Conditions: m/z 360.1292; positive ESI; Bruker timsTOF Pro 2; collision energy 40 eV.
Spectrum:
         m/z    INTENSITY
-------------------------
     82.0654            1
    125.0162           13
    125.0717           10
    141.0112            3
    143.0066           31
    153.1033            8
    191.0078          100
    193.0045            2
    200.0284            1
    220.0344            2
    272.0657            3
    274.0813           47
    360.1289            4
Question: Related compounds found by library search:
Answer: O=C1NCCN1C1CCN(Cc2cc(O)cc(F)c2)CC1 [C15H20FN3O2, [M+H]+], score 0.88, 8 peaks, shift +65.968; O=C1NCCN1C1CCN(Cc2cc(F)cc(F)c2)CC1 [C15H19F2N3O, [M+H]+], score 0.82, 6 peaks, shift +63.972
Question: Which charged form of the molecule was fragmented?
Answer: [M+H]+
Question: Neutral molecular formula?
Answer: C16H20ClF2N3O2
Question: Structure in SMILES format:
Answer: C1(N2CCNC2=O)CCN(Cc2cc(Cl)ccc2OC(F)F)CC1
